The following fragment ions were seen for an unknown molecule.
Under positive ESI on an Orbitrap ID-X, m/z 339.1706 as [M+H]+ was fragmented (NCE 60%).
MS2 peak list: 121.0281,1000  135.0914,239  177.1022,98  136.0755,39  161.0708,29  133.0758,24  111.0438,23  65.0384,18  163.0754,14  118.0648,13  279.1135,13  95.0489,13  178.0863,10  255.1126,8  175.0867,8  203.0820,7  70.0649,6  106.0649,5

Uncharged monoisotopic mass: 338.1630. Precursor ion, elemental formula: C20H23N2O3+. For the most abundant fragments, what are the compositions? 177.1022 C10H13N2O+, 136.0755 C8H10NO+, 135.0914 C8H11N2+, 121.0281 C7H5O2+. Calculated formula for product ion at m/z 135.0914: C8H11N2+. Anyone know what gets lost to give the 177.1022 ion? C10H10O2. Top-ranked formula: C20H22N2O3. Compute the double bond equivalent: 11. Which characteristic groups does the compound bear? amide; benzene ring. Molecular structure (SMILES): CC(=O)N1CCc2ccc(NC(=O)c3ccc(OC(C)C)cc3)cc21.
